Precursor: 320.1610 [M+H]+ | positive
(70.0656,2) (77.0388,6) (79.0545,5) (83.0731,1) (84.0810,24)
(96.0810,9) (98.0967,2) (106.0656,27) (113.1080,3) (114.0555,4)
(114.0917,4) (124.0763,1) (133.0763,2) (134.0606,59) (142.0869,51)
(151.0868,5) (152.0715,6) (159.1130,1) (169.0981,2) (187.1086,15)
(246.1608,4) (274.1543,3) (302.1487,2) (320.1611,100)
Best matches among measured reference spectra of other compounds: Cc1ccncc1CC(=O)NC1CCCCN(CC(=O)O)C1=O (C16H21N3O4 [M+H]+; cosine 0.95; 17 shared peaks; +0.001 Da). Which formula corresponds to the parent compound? C16H21N3O4. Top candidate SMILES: Cc1ccc(CC(=O)NC2CCCCN(CC(=O)O)C2=O)cn1. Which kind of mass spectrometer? Bruker timsTOF Pro 2. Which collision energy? stepped 20/40/60 eV. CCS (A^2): 170.1.
